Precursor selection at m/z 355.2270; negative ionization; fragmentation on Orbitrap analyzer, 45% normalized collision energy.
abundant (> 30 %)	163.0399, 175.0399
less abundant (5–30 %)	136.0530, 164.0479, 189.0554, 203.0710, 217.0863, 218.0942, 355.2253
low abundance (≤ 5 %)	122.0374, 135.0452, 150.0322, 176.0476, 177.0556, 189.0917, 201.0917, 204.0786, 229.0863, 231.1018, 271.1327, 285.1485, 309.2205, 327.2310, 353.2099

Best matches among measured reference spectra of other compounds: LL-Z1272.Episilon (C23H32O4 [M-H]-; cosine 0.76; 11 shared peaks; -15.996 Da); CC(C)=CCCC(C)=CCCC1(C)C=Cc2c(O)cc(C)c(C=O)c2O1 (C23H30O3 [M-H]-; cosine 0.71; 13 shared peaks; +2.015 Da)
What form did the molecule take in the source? [M-H]-
MONOISOTOPIC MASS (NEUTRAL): 356.2351
State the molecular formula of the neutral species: C23H32O3
What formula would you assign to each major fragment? 217.0863 C13H13O3-, 164.0479 C9H8O3-, 163.0399 C9H7O3-
What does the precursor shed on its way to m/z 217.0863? C10H18
Name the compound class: Prenol lipids / Sesquiterpenoids
SMILES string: CC(C)=CCCC(C)=CCCC(C)=CCc1c(O)cc(C)c(C=O)c1O
Which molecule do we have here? Ilicicolin B
